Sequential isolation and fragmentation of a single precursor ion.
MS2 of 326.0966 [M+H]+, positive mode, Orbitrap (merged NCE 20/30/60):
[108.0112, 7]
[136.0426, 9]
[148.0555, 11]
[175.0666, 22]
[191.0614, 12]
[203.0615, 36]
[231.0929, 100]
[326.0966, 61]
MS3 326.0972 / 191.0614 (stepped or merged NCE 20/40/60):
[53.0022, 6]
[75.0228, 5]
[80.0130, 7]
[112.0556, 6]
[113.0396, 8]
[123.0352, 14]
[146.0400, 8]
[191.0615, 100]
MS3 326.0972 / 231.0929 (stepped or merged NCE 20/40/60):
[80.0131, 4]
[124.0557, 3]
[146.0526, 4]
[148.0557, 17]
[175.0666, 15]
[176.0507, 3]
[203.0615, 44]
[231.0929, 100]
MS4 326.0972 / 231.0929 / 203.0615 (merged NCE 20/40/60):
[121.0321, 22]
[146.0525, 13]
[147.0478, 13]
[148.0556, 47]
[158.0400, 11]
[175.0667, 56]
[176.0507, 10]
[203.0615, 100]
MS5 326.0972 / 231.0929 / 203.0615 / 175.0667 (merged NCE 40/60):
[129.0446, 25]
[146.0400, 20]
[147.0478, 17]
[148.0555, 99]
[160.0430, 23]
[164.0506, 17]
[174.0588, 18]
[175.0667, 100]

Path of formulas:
C14H17FN3O3S+, minus C4H9NO2S gives C10H8FN2O+
C14H17FN3O3S+, minus CH5NO2S gives C13H12FN2O+, minus C2H4 gives C11H8FN2O+, minus CO gives C10H8FN2+
Proposed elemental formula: C14H16FN3O3S. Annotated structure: CS(=O)(=O)NCCCn1nc(-c2ccc(F)cc2)ccc1=O.
